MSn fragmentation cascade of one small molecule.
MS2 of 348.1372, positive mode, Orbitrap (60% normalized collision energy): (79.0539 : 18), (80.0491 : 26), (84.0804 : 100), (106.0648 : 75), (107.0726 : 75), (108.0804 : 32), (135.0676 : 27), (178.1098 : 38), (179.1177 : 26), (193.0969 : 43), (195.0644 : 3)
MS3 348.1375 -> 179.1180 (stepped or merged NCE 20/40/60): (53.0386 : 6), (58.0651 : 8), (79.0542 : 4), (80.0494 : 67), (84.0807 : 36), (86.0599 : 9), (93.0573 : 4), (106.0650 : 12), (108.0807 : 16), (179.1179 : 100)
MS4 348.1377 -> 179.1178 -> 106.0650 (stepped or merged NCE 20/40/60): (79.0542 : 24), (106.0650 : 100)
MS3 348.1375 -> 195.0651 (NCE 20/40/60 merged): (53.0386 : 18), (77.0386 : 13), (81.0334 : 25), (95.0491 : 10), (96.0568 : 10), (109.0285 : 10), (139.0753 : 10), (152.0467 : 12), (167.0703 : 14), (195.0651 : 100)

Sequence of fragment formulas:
C17H22N3O3S+ -(C7H7NO2S)-> C10H15N2O+ -(C3H7NO)-> C7H8N+
{"adduct": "[M+H]+", "formula": "C17H21N3O3S", "smiles": "CCN1CCCn2cc(S(=O)(=O)Nc3cccc(C)c3)cc2C1=O", "name": "2-ETHYL-N-(3-METHYLPHENYL)-1-OXO-1H,2H,3H,4H,5H-PYRROLO[1,2-A][1,4]DIAZEPINE-8-SULFONAMIDE"}
